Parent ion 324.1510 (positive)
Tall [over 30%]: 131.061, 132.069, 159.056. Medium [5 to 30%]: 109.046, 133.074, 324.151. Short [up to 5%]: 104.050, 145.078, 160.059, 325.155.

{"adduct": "[M+H]+", "formula": "C19H18FN3O", "fragments": "159.056 C9H7N2O+, 109.046 C7H6F+", "diagnostic_ions": "109.046 = fluorobenzyl", "smiles": "O=C(Cc1c[nH]c2ncccc12)N(Cc1ccccc1F)C1CC1", "instrument": "Bruker timsTOF Pro 2", "collision_energy": "40 eV", "ccs": "178.9"}
